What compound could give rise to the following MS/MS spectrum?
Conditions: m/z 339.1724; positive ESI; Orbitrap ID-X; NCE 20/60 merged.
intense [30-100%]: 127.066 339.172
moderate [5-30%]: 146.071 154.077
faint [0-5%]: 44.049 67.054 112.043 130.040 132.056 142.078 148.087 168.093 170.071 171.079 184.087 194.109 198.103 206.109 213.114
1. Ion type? [M+H]+
2. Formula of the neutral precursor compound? C18H19FN6
3. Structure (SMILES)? n1cnc(N2CC3CN(c4ccc(C#N)nc4)CC3C2)c(F)c1CC
